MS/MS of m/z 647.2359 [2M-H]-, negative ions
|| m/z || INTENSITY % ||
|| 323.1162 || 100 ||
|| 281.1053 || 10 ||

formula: C17H16N4O3
smiles: CC(=O)Nc1cccc(NC(=O)c2ccc3c(c2)[nH]c(=O)n3C)c1
name: N-(3-acetamidophenyl)-1-methyl-2-oxo-2,3-dihydro-1H-1,3-benzodiazole-5-carboxamide
instrument: Bruker timsTOF Pro 2
collision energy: 40 eV
ccs: 258.8
